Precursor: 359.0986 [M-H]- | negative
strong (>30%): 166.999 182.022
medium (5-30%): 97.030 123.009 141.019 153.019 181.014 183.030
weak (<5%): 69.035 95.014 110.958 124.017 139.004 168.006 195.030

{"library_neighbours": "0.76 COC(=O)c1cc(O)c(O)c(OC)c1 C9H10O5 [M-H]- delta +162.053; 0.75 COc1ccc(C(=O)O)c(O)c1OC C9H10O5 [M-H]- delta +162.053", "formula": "C15H20O10", "smiles": "COc1cc(C(=O)OC2OC(CO)C(O)C(O)C2O)cc(O)c1OC", "instrument": "Orbitrap ID-X", "collision_energy": "NCE 60"}
